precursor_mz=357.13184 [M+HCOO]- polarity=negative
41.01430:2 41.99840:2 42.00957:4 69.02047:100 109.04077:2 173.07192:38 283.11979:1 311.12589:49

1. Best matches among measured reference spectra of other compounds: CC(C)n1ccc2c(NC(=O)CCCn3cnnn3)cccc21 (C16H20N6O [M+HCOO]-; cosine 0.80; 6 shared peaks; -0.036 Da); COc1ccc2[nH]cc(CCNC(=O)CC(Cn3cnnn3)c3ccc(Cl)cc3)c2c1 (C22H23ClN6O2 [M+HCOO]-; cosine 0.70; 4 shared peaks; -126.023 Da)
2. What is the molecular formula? C15H16N6O2
3. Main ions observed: 311.12589 C15H15N6O2-, 173.07192 C10H9N2O-, 69.02047 CHN4-
4. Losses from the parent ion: CH2O2 (formic acid from the adduct) to 311.12589
5. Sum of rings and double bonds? 11
6. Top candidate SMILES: Cc1cc(=O)[nH]c2cc(NC(=O)CCCn3cnnn3)ccc12
7. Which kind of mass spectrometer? Orbitrap ID-X, MSn scans merged into one pseudo-MS2
8. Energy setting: merged NCE 15/20/40/60
